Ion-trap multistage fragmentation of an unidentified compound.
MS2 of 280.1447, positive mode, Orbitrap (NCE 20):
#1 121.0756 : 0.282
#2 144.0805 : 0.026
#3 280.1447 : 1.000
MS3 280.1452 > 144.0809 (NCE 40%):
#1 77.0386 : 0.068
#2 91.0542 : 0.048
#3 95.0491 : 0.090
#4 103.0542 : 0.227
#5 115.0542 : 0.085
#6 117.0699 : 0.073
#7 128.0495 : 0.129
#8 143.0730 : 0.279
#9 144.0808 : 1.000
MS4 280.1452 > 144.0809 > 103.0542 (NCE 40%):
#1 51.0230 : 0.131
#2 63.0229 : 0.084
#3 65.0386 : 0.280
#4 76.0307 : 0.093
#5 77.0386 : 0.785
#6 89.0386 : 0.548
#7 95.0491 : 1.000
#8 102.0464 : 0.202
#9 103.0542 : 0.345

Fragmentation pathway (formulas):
C17H18N3O+ -(C7H8N2O)-> C10H10N+ -(C2H3N)-> C8H7+
- Precursor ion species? [M+H]+
- Suggest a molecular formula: C17H17N3O
- Structural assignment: Cn1cc(C(=O)C2CCc3nc[nH]c3C2)c2ccccc21
- Structure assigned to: Ramosetron
